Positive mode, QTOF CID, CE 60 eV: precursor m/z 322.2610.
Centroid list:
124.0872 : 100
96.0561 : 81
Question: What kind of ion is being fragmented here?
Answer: [M+H]+
Question: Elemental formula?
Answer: C17H31N5O
Question: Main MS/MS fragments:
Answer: 124.0872 C6H10N3+; 96.0561 C4H6N3+
Question: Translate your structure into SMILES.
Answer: CCn1nc(C)c(CN2CCCC2CN2CC(C)OC(C)C2)n1
